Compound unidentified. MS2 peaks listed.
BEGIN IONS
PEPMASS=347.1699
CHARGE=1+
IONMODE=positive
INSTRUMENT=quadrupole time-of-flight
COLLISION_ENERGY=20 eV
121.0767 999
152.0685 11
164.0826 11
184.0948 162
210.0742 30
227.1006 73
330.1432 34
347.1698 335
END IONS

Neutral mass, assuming [M+H]+: 347.1699 - 1.0073 = 346.1626 Da.
Q: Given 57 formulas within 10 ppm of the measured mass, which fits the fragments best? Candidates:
C10H19FN10O3 +0.2 ppm, 100%
C12H22F4N4O3 -0.5 ppm, 100%
C15H21F3N4O2 +2.8 ppm, 100%
C13H18N10O2 +3.5 ppm, 100%
C17H22N4O4 -4.3 ppm, 100%
Same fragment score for C15H21F3N4O2 and C13H18N10O2; reported formula C15H21F3N4O2 (error +2.8 ppm, RDBE 6).
Fragment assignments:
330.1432 C15H19F3N3O2+, loss of ammonia (H3N)
227.1006 C8H14F3N2O2+, loss of C7H8N2
210.0742 C8H11F3NO2+, loss of C7H11N3
184.0948 C7H13F3NO+, loss of C8H9N3O
Fragment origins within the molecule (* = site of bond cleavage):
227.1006 *NC(=O)N1CCC(OC)(C(F)(F)F)CC1
210.0742 *C(=O)N1CCC(OC)(C(F)(F)F)CC1
184.0948 *N1CCC(OC)(C(F)(F)F)CC1
Taken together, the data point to COC1(C(F)(F)F)CCN(C(=O)NC2CCCc3cn[nH]c32)CC1 (C15H21F3N4O2).
